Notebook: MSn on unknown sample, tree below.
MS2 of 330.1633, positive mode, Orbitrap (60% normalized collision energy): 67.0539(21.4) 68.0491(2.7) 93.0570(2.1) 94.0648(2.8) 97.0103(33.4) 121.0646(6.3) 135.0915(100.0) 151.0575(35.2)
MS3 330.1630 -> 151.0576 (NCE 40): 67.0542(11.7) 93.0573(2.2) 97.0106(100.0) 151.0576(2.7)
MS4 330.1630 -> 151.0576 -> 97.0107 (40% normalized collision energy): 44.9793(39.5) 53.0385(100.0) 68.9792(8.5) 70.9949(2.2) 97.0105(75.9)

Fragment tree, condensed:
C18H24N3OS+ -(C9H13N3O)-> C9H11S+ -(C4H6)-> C5H5S+
adduct	[M+H]+
formula	C18H23N3OS
smiles	Cn1nc(CNC(=O)C2(c3cccs3)CCCC2)cc1C1CC1
